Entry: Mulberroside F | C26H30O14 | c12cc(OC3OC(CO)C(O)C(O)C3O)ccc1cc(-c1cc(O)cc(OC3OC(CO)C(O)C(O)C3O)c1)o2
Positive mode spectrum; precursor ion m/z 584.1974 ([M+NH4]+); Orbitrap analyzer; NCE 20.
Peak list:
243.0654 999 C14H11O4+
405.1181 593 C20H21O9+
145.0496 135 C6H9O4+
85.0283 60 C4H5O2+
163.0602 48 C6H11O5+
127.0388 36 C6H7O3+
267.0644 22 C16H11O4+
